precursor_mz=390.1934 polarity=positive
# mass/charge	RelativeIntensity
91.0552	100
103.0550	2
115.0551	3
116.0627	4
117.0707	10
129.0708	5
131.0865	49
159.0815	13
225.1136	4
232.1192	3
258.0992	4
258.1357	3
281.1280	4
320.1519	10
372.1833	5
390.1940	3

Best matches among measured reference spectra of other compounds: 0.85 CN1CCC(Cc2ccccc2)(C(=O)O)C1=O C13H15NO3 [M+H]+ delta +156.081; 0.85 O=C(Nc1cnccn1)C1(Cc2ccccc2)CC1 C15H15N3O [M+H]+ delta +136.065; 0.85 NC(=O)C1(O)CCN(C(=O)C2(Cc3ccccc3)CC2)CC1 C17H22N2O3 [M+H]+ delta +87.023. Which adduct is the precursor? [M+H]+. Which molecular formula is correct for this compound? C22H23N5O2. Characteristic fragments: 91.0552 = benzyl/tropylium. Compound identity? 1-benzyl-N-{1-[(benzylcarbamoyl)methyl]-1H-1,2,4-triazol-3-yl}cyclopropane-1-carboxamide. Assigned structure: O=C(Cn1cnc(NC(=O)C2(Cc3ccccc3)CC2)n1)NCc1ccccc1. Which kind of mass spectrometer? Bruker timsTOF Pro 2. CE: 40 eV. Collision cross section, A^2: 204.4.
